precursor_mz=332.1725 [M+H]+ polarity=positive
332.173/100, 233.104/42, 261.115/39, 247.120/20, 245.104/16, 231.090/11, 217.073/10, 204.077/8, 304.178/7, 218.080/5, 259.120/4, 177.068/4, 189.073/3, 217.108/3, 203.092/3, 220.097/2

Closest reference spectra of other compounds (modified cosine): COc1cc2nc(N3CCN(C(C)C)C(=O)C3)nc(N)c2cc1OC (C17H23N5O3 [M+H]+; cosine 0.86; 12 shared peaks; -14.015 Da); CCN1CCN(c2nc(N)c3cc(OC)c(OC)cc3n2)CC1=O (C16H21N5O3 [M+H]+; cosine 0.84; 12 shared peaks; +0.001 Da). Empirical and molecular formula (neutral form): C16H21N5O3. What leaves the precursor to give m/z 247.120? C4H7NO. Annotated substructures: lactam, methoxy, benzene ring, piperazine, pyrimidine. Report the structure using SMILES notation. n1c(N2CC(=O)N(C)CC2C)nc2cc(OC)c(OC)cc2c1N. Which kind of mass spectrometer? Bruker timsTOF Pro 2. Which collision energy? 20/40/60 eV combined. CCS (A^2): 183.4.
